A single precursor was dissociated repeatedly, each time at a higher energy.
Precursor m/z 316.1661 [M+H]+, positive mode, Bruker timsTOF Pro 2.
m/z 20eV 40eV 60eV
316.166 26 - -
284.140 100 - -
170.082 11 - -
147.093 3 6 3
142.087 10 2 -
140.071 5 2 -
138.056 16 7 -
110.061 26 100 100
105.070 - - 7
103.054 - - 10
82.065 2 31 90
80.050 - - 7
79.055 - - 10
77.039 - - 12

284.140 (C16H18N3O2+) rules the low-energy spectrum, and 110.061 (C6H8NO+) rules the high-energy one.
Fragments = 284.140 C16H18N3O2+; 110.061 C6H8NO+; 82.065 C5H8N+; 79.055 C6H7+; 77.039 C6H5+
Formula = C17H21N3O3
Smiles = CCc1ccc(-c2noc(C3CC(=O)N(CCOC)C3)n2)cc1
